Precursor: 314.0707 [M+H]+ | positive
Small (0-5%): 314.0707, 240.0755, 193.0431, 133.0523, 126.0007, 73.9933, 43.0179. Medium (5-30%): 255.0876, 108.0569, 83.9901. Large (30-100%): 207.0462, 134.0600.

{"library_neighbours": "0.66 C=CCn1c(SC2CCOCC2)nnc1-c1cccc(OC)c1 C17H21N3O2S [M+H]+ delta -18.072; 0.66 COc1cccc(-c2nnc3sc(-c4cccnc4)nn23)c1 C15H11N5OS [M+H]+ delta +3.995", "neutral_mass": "313.0633", "candidate_formulas": "C14H11N5O2S (+0.2 ppm), C11H15ClF3N3S (+2.2 ppm), C7H14ClFN7O2P (+4.8 ppm); 32 CHNOPSFCl formulas within 5 ppm", "formula": "C14H11N5O2S", "smiles": "COc1ccc(-c2nnc3sc(-c4cnoc4C)nn23)cc1", "instrument": "Orbitrap ID-X", "collision_energy": "45% (normalized)"}
